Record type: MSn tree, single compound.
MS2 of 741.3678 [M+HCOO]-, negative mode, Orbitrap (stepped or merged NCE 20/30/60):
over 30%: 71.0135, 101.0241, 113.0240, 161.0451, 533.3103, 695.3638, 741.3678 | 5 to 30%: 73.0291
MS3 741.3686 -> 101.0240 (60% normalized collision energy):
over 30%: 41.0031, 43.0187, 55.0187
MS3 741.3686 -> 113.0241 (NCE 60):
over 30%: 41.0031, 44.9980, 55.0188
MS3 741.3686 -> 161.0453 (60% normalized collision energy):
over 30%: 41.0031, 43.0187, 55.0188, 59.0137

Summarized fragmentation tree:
C37H57O15- -(C33H52O12)-> C4H5O3-
C37H57O15- -(C32H52O12)-> C5H5O3-
C37H57O15- -(C31H48O10)-> C6H9O5-
- Top-ranked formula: C36H56O13
- Which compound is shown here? Periplocin
- Elucidated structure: COC1CC(OC2CCC3(C)C4CCC5(C)C(C6=CC(=O)OC6)CCC5(O)C4CCC3(O)C2)OC(C)C1OC1OC(CO)C(O)C(O)C1O
